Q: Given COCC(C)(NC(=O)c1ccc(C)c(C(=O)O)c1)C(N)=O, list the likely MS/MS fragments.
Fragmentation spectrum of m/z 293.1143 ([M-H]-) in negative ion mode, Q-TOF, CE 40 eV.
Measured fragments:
133.0663	1.00
174.0925	0.29 C11H12NO-
186.0803	0.15 C11H10N2O-
91.0553	0.12 C7H7-
134.0603	0.07 C8H8NO-
185.0723	0.04 C11H9N2O-
Ion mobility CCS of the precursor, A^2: 175.3
